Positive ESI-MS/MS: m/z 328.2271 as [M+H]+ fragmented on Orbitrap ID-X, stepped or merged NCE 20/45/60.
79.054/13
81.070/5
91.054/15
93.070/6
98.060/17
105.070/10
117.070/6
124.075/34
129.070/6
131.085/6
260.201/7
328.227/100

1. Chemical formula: C21H29NO2
2. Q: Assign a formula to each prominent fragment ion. 124.075 C7H10NO+, 98.060 C5H8NO+, 91.054 C7H7+
3. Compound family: Lipids and lipid-like molecules > Steroids and steroid derivatives > Estrane steroids
4. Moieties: alcohol, alkyne, steroid-type tetracycle
5. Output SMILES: C#CC1(O)CCC2C3CCC4=CC(=NO)CCC4C3CCC21CC
6. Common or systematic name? Norelgestromin
